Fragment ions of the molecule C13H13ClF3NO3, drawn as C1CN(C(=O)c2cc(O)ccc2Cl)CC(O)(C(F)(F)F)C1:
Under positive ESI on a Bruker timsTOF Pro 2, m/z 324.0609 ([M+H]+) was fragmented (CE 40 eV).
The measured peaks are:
dominant [> 30 %]:
154.9899 [C7H4ClO2+]
intermediate [5–30 %]:
98.9999 [C5H4Cl+] 126.9949 [C6H4ClO+]
CCS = 163.4
